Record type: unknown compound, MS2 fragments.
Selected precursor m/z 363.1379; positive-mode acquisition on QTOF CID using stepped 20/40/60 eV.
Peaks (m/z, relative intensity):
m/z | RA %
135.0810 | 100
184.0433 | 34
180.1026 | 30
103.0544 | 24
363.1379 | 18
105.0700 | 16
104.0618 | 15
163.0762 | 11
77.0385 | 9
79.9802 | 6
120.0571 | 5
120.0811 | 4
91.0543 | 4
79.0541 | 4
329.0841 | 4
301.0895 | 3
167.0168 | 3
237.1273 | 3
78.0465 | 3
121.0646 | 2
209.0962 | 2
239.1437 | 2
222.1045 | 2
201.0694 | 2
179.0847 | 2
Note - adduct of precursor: [M+H]+. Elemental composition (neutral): C18H22N2O4S. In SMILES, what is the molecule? c1cc(C)c(OC)cc1CC(=O)NC(C)c1cccc(S(N)(=O)=O)c1. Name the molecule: 2-(3-methoxy-4-methylphenyl)-N-[1-(3-sulfamoylphenyl)ethyl]acetamide.
